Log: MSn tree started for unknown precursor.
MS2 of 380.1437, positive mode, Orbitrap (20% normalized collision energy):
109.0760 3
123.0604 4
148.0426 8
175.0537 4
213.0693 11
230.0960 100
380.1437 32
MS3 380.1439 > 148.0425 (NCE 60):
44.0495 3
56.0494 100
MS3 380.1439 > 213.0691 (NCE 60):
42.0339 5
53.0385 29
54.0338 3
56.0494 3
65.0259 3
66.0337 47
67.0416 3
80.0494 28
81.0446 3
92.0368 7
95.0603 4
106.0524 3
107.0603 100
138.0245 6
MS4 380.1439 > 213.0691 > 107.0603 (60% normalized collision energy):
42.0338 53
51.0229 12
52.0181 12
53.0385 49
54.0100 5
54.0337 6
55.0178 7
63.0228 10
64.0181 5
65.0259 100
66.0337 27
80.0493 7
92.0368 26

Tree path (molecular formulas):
C18H23FN3O3S+ -(C13H13FN2O)-> C5H10NO2S+
C18H23FN3O3S+ -(C9H10FNO)-> C9H13N2O2S+ -(C3H6O2S)-> C6H7N2+
1. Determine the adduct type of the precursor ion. [M+H]+
2. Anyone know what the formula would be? C18H22FN3O3S
3. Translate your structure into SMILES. Cn1cc(C2CS(=O)(=O)CCCN2C(=O)CCc2ccccc2F)cn1
